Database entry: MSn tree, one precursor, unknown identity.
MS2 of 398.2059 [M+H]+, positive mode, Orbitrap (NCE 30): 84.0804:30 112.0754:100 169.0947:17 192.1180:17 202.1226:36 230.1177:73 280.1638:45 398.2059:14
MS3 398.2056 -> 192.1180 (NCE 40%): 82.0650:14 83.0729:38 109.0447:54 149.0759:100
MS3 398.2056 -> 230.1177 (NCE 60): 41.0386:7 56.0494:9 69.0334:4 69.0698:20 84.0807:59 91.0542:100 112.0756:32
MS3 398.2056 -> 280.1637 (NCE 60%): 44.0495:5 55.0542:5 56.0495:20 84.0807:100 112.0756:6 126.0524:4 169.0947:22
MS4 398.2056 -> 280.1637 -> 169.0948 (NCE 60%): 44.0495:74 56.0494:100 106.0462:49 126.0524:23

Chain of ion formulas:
C20H27F3N3O2+ -(C6H11F3N2)-> C14H16NO2+
C20H27F3N3O2+ -(C8H6O)-> C12H21F3N3O+ -(C6H9NO)-> C6H12F3N2+
Elemental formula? C20H26F3N3O2
Canonical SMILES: O=C(Cc1ccccc1)N1CCCC(C(=O)N2CCN(CC(F)(F)F)CC2)C1
Q: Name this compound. 2-phenyl-1-{3-[4-(2,2,2-trifluoroethyl)piperazine-1-carbonyl]piperidin-1-yl}ethan-1-one
